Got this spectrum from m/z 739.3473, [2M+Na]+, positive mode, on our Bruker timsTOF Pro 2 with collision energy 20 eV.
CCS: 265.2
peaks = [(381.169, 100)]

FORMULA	C22H22N4O
